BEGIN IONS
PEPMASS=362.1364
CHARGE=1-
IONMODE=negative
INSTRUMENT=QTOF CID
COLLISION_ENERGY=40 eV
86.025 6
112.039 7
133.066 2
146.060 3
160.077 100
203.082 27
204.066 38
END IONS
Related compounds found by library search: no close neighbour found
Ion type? [M+HCOO]-
Mass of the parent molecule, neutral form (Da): 317.1376
Formula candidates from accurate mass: C16H19N3O4 (+2.0 ppm), C13H26ClF2NOS (-3.1 ppm), C10H20N7O3P (+5.3 ppm), C16H20ClN5 (-8.0 ppm); 41 CHNOPSFCl formulas within 10 ppm
What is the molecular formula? C16H19N3O4
Predicted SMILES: NC(=O)C1CN(C(=O)c2ccc(C(=O)NC3CC3)cc2)CCO1
Compound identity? 4-[4-(cyclopropylcarbamoyl)benzoyl]morpholine-2-carboxamide
